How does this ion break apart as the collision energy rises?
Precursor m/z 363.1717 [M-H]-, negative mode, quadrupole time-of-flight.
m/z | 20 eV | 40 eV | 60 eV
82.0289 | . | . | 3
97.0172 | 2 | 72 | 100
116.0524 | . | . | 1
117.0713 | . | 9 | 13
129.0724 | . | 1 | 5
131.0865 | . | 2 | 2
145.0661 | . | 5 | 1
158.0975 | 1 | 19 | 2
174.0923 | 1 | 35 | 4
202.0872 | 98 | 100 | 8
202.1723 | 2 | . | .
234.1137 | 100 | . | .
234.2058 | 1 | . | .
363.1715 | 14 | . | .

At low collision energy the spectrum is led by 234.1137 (C13H16NO3-); at high energy, 97.0172 (C4H3NO2-) takes over.
{"fragments": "234.1137 C13H16NO3-; 202.0872 C12H12NO2-; 174.0923 C11H12NO-; 158.0975 C11H12N-; 117.0713 C9H9-; 97.0172 C4H3NO2-", "formula": "C22H24N2O3", "smiles": "COC(=O)C(Cc1c[nH]c2ccccc12)NC(=O)CCc1ccc(C)cc1"}
